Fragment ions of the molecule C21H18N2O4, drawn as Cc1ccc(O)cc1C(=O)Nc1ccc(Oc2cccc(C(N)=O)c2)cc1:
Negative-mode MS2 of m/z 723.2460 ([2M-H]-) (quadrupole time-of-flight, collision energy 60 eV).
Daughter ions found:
107.0506 4 C7H7O-
318.1140 8 C20H16NO3-
361.1203 100 C21H17N2O4-
CCS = 263.0
